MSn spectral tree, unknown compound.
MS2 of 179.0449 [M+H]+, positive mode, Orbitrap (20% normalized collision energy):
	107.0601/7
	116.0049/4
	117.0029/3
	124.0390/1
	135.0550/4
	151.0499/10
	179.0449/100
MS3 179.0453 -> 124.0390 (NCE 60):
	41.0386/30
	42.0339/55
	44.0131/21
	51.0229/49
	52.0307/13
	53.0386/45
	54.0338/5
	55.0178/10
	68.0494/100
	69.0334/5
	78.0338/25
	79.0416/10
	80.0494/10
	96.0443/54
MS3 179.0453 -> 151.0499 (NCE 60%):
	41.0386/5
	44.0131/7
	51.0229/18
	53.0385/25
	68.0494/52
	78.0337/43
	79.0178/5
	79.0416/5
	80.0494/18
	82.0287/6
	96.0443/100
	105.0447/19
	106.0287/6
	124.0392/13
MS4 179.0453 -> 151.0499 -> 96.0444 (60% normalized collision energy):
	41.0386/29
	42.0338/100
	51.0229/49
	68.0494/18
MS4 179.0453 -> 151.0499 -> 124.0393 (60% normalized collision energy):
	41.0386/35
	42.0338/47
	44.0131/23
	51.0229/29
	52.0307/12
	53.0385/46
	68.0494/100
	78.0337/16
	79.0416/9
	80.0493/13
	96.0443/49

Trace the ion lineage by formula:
C8H7N2O3+ -(C2HNO)-> C6H6NO2+
C8H7N2O3+ -(CO)-> C7H7N2O2+ -(C2HNO)-> C5H6NO+
C8H7N2O3+ -(CO)-> C7H7N2O2+ -(CHN)-> C6H6NO2+
Question: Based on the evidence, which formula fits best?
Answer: C8H6N2O3
Question: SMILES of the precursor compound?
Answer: c1cc2[nH][nH]c(=O)c2cc1C(=O)O
